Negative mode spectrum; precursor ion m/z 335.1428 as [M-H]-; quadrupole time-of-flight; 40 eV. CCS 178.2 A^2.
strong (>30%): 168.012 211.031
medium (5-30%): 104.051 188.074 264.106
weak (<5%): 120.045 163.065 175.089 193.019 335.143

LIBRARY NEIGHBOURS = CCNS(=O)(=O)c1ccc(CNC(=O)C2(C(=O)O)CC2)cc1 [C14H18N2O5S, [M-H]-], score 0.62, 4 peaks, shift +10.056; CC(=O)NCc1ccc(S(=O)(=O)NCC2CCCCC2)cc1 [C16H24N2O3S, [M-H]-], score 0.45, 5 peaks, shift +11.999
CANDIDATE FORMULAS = C17H24N2O3S (-2.0 ppm), C13H26ClN4O2P (+5.6 ppm), C14H22F6O2 (-6.9 ppm), C7H23Cl2FN10 (+9.7 ppm); 52 CHNOPSFCl formulas within 10 ppm
FORMULA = C17H24N2O3S
FRAGMENTS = 264.106 C14H18NO2S-; 188.074 C8H14NO2S-; 168.012 C7H6NO2S-; 104.051 C7H6N-
GROUPS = amide, sulfonamide, benzene ring
SMILES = CC(=O)NCc1ccc(S(=O)(=O)N2CC3(CCCCC3)C2)cc1
